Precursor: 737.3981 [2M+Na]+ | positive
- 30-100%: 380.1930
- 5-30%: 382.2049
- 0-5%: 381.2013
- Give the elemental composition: C20H27N3O3
- Which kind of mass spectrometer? Bruker timsTOF Pro 2
- CE: 20 eV
- CCS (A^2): 275.7
